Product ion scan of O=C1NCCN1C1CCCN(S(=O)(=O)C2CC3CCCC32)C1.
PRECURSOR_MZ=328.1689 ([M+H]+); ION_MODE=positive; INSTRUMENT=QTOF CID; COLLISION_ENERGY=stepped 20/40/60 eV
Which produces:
> 30 %	328.169 [C15H26N3O3S+],170.129 [C8H16N3O+],84.081 [C5H10N+]
5–30 %	264.207,198.070 [C8H12N3OS+],95.086 [C7H11+]
≤ 5 %	216.080 [C8H14N3O2S+],178.160,153.103 [C8H13N2O+],93.070 [C7H9+]
Collision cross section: 173.2
